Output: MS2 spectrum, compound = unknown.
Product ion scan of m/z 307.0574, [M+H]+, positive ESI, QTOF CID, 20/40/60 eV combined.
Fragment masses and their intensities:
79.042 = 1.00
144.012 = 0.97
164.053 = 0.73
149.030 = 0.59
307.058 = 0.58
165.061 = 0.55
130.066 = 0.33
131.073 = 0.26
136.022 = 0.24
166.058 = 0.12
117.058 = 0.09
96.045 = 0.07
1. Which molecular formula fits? C14H14N2O2S2
2. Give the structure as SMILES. CC1CN(S(=O)(=O)c2cccnc2)c2ccccc2S1
3. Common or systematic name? 2-methyl-4-(pyridine-3-sulfonyl)-3,4-dihydro-2H-1,4-benzothiazine
